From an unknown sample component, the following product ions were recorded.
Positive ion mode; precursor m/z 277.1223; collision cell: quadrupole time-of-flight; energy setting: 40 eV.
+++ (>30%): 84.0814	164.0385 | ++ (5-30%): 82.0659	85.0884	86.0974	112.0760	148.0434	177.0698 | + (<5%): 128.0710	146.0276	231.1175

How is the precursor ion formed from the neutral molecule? [M+H]+. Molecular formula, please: C11H20N2O4S. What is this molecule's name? 1-(piperidine-1-sulfonyl)piperidine-4-carboxylic acid. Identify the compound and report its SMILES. O=C(O)C1CCN(S(=O)(=O)N2CCCCC2)CC1.
